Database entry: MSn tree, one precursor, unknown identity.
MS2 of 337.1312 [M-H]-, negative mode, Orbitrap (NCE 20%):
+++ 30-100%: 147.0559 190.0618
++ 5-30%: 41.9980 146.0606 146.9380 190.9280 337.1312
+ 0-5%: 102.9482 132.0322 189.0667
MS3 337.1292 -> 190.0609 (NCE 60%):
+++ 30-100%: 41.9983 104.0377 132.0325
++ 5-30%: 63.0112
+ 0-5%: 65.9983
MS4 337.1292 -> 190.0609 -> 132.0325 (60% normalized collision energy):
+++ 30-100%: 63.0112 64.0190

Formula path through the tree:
C18H17N4O3- -(C9H9NO)-> C9H8N3O2- -(C2H4NO)-> C7H4N2O-
FORMULA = C18H18N4O3
SMILES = COc1ccn2ncc(C(=O)NC(Cc3ccccc3)C(N)=O)c2c1
